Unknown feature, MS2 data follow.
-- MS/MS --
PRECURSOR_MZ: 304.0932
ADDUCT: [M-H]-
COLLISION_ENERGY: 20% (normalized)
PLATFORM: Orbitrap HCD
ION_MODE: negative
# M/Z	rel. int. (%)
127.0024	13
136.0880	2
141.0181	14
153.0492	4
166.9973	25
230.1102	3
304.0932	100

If [M-H]- is correct, the neutral compound is 304.0932 + 1.0073 = 305.1005 Da.
18 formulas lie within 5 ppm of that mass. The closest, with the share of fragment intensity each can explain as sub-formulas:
C12H17F2N3O2S -1.6 ppm, 100%
C15H16FN3OS +2.2 ppm, 100%
C14H15N3O5 -2.3 ppm, 88%
C13H21FNO2PS -3.2 ppm, 92%
C14H21ClFNOS -3.8 ppm, 92%
The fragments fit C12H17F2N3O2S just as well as C15H16FN3OS, but the true formula is C15H16FN3OS (+2.2 ppm, RDBE 9).
Breaking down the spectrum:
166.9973 C8H4FOS-, loss of C7H11N3
141.0181 C7H6FS-, loss of C8H9N3O
127.0024 C6H4FS-, loss of C9H11N3O
Suggested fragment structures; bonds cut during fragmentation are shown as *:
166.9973 *C(=O)CSc1ccc(F)cc1
141.0181 *CSc1ccc(F)cc1
127.0024 *Sc1ccc(F)cc1
ID: c1cc(SCC(=O)Nc2c3c(nn2C)CCC3)ccc1F  FORMULA: C15H16FN3OS
